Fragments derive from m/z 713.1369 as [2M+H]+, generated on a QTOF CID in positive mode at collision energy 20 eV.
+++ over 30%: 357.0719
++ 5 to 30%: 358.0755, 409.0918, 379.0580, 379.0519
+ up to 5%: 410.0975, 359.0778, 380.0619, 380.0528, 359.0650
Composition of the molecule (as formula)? C15H14F2N2O4S.
